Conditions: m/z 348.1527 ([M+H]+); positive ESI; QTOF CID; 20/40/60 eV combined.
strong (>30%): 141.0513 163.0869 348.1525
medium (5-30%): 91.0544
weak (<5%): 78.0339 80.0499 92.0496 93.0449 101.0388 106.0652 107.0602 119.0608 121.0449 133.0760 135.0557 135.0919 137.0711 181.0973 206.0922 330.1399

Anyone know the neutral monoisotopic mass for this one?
347.1445
What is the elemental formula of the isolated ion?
C18H20F2N3O2+
Annotate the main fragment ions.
163.0869 C9H11N2O+, 141.0513 C8H7F2+, 101.0388 C8H5+, 91.0544 C7H7+
Suggest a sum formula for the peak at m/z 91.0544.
C7H7+
Name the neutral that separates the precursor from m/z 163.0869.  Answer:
C9H9F2NO
Characteristic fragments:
91.0544 = benzyl/tropylium
Which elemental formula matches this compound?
C18H19F2N3O2
What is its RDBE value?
10
Groups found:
amide; aniline nitrogen; benzene ring; pyridine; morpholine
Tentative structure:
O=C(NCc1ccc(C(F)F)cc1)c1cc(N2CCOCC2)ccn1
